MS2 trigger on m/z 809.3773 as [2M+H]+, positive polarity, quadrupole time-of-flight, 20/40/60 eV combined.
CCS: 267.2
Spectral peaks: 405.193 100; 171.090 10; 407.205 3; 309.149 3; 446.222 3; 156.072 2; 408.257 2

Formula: C23H24N4O3
Smiles: CC(NC(=O)COc1cccc(N2CCCC2=O)c1)c1ccc(-n2ccnc2)cc1
